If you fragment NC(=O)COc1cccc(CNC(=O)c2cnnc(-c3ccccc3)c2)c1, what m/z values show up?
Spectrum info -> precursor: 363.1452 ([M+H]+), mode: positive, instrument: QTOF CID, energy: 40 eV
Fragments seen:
INTENSE [over 30%]: [107.049 [C7H7O+]; 164.071 [C9H10NO2+]]
MODERATE [5 to 30%]: [127.055; 156.069 [C10H8N2+]; 157.076 [C10H9N2+]; 185.071 [C11H9N2O+]; 233.108; 234.115; 248.104; 262.111; 306.124 [C18H16N3O2+]; 318.124 [C19H16N3O2+]; 363.145 [C20H19N4O3+]]
FAINT [up to 5%]: [77.040 [C6H5+]; 134.061 [C8H8NO+]; 147.044 [C9H7O2+]]
Collision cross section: 184.5
